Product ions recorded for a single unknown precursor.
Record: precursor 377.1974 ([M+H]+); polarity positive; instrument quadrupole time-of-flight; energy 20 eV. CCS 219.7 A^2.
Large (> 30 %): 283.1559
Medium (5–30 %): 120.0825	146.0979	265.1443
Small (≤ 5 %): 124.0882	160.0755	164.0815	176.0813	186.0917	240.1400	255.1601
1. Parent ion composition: C22H25N4O2+
2. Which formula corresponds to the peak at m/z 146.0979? C10H12N+
3. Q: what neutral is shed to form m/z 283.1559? C6H6O
4. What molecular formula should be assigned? C22H24N4O2
5. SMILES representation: Cc1c(COc2ccccc2)cccc1NC1CCN(c2cnn(C)c2)C1=O
